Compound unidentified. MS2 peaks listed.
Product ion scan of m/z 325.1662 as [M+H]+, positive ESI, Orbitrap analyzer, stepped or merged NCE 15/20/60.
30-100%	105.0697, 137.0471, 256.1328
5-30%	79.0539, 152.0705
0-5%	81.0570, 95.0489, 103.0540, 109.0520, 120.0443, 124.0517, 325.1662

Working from [M+H]+: M = 325.1662 - 1.0073 = 324.1589 Da.
With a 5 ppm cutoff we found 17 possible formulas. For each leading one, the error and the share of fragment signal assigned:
C9H22FN8O2P +0.6 ppm, 97%
C18H20N4O2 +0.9 ppm, 100%
C15H21FN4O3 -2.6 ppm, 100%
Tie-break: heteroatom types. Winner C18H20N4O2 (+0.9 ppm, RDBE 11); runner-up C15H21FN4O3 needs more element kinds.
Taking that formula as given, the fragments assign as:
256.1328 C16H18NO2+, loss of C2H3N3
152.0705 C8H10NO2+, loss of C10H11N3
120.0443 C7H6NO+, loss of C11H15N3O
105.0697 C8H9+, loss of C10H12N4O2
79.0539 C6H7+, loss of C12H14N4O2
Explained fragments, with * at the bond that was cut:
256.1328 *NCc1ccc(OCCc2ccccc2)c(OC)c1
152.0705 *NCc1ccc(O*)c(OC)c1
105.0697 *CCc1ccccc1
79.0539 *c1ccccc1
Candidate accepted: COc1cc(CNn2cnnc2)ccc1OCCc1ccccc1, C18H20N4O2.
